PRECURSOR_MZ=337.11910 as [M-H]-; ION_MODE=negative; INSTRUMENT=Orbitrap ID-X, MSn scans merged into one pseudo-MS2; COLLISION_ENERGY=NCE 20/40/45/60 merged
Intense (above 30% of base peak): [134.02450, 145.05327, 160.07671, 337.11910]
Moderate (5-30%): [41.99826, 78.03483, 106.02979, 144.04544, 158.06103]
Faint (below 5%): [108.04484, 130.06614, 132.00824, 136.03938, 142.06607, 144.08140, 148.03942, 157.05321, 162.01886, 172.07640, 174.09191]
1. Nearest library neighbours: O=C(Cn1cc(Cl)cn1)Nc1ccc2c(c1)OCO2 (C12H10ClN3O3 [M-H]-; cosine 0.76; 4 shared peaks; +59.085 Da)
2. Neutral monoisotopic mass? 338.1267
3. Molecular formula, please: C19H18N2O4
4. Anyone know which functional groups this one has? amide; lactam; benzene ring
5. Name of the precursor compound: N-(2H-1,3-BENZODIOXOL-5-YL)-2-(3,3-DIMETHYL-2-OXO-2,3-DIHYDRO-1H-INDOL-1-YL)ACETAMIDE
6. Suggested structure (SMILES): c1c(NC(=O)CN2C(=O)C(C)(C)c3ccccc32)ccc2c1OCO2
